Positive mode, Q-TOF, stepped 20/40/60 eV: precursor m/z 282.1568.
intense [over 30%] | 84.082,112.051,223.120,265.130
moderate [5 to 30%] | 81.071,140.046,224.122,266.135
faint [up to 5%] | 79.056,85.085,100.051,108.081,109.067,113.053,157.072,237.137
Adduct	[M+H]+
Formula	C12H19N5O3
Rdbe	6
Smiles	O=C(Cn1ncn(C)c1=O)N1CCCCC1CC(N)=O
Name	2-{1-[2-(4-methyl-5-oxo-4,5-dihydro-1H-1,2,4-triazol-1-yl)acetyl]piperidin-2-yl}acetamide
